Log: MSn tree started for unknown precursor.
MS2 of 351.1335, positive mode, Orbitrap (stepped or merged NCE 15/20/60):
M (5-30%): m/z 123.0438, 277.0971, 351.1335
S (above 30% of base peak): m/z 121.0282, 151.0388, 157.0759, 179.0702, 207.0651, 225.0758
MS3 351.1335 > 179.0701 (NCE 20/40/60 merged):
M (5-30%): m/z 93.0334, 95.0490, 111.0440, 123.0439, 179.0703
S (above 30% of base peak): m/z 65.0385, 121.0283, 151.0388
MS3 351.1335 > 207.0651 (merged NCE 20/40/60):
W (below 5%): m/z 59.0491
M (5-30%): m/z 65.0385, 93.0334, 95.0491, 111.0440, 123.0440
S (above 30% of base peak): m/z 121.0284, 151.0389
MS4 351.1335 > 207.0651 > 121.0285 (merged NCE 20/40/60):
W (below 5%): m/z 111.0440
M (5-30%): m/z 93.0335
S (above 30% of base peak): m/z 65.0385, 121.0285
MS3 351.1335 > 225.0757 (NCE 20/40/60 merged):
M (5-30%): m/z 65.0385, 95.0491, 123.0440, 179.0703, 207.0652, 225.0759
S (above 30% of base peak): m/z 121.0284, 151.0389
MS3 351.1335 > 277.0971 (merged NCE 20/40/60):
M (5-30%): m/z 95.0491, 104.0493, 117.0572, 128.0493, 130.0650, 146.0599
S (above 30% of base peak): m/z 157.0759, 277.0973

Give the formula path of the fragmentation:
C20H19N2O4+ -(C10H8N2O)-> C10H11O3+
C20H19N2O4+ -(C9H8N2)-> C11H11O4+ -(C4H6O2)-> C7H5O2+
C20H19N2O4+ -(C3H6O2)-> C17H13N2O2+
- What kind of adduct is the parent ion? [M+H]+
- Composition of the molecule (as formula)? C20H18N2O4
- Elucidated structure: CCOC(=O)COc1ccccc1C(=O)c1cnn(-c2ccccc2)c1
